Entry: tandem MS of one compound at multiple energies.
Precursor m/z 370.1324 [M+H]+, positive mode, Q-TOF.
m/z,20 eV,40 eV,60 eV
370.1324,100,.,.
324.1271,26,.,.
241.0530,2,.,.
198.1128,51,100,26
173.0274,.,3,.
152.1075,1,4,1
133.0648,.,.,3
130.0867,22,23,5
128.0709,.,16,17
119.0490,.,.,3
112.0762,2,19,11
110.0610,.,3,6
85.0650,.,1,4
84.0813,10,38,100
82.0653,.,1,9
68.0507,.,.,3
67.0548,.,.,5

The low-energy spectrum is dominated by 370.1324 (C17H24NO6S+), the high-energy spectrum by 84.0813 (C5H10N+).
1. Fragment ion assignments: 324.1271 C16H22NO4S+, 198.1128 C10H16NO3+, 130.0867 C6H12NO2+, 128.0709 C6H10NO2+, 112.0762 C6H10NO+, 84.0813 C5H10N+
2. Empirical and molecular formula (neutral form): C17H23NO6S
3. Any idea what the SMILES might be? CC1(C(=O)O)CCN(C(=O)CCCOc2ccc(S(C)(=O)=O)cc2)C1
